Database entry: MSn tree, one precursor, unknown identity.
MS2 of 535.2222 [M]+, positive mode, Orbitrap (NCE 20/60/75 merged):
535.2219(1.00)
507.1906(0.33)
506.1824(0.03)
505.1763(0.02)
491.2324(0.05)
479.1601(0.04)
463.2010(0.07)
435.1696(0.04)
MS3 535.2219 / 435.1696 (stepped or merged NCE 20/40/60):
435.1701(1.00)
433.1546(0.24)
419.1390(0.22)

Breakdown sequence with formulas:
C33H31N2O5+, minus C5H8O2 gives C28H23N2O3+
FORMULA	C33H31N2O5+
SMILES	O=C(O)c1ccc(C2=c3cc4c5c(c3Oc3c2cc2c6c3CCCN6CCC2)CCC[N+]=5CCC4)c(C(=O)O)c1
